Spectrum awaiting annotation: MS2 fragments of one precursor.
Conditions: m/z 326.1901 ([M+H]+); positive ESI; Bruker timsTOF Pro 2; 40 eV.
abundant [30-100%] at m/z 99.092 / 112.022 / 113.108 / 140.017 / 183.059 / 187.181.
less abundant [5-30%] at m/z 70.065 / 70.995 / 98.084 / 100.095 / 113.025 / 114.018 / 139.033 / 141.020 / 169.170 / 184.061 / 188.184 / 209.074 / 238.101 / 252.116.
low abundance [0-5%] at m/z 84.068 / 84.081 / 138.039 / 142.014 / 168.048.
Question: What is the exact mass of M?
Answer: 325.1824
Question: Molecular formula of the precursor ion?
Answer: C16H28N3O2S+
Question: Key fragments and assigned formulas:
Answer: 209.074 C10H13N2OS+; 187.181 C10H23N2O+; 183.059 C8H11N2OS+; 169.170 C10H21N2+; 140.017 C6H6NOS+; 113.108 C6H13N2+; 112.022 C5H6NS+; 99.092 C5H11N2+
Question: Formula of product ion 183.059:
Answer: C8H11N2OS+
Question: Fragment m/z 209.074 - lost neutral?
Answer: C6H15NO
Question: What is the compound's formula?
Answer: C16H27N3O2S
Question: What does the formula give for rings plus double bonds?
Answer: 5
Question: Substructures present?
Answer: amide, alcohol, tertiary amine, piperazine, thiazole
Question: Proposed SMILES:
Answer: Cc1nc(CC(=O)N2CCN(CC(O)C(C)(C)C)CC2)cs1
